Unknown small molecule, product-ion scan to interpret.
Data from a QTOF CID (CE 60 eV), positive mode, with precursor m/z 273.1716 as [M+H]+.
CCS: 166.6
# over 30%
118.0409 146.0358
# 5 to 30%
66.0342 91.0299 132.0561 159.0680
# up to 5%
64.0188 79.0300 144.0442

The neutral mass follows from [M+H]+ as 273.1716 - 1.0073 = 272.1643 Da.
Q: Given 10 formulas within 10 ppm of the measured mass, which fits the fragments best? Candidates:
C12H21FN4O2 -1.9 ppm, 94%
C15H20N4O +2.2 ppm, 100%
C13H25N2O2P -3.8 ppm, 85%
C14H25ClN2O -4.5 ppm, 83%
In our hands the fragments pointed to C15H20N4O: +2.2 ppm, RDBE 8.
Fragment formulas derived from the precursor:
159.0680 C8H7N4+, loss of C7H14O
146.0358 C7H4N3O+, loss of C8H17N
118.0409 C6H4N3+, loss of C9H17NO
66.0342 C4H4N+, loss of C11H17N3O
64.0188 C4H2N+, loss of C11H19N3O
Interpreted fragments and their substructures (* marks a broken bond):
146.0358 *C(=O)c1cn2cccnc2n1
118.0409 *c1cn2cccnc2n1
Output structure CC1CCCCC1N(C)C(=O)c1cn2cccnc2n1, formula C15H20N4O.
